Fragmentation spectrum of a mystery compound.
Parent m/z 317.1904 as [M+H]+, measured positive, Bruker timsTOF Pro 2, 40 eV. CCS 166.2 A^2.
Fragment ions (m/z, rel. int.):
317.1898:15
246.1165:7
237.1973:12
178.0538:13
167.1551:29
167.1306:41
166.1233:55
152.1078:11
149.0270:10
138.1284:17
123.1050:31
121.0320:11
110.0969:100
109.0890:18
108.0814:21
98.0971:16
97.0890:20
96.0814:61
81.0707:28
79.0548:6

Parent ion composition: C15H29N2O3S+
Propose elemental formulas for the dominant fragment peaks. 166.1233 C10H16NO+, 110.0969 C7H12N+, 96.0814 C6H10N+
Give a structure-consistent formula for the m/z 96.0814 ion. C6H10N+
Which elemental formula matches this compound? C15H28N2O3S
What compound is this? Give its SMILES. CC(C)(C(=O)N1CCCC(N2CCCC2)CC1)S(C)(=O)=O
